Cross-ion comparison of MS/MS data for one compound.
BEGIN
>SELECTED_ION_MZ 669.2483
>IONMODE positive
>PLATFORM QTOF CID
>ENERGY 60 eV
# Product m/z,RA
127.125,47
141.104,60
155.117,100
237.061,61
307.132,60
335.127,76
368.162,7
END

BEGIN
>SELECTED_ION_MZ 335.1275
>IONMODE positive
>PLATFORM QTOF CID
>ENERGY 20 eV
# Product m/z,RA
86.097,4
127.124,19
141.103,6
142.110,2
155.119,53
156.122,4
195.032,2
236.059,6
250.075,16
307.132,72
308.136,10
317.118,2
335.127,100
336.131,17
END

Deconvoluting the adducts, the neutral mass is 334.1205 from 669.2483 as [2M+H]+, 334.1202 from 335.1275 as [M+H]+.
Question: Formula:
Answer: C16H19ClN4O2
Question: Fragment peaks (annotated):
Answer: from the [M+H]+ precursor, 307.132 C15H20ClN4O+, 250.075 C12H13ClN3O+, 155.119 C8H15N2O+, 141.103 C7H13N2O+, 127.124 C7H15N2+
Question: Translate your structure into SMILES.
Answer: CC(C)N1CCN(Cc2nc3ccc(Cl)cc3c(=O)[nH]2)CC1=O
Question: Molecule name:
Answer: 6-chloro-2-{[3-oxo-4-(propan-2-yl)piperazin-1-yl]methyl}-3,4-dihydroquinazolin-4-one
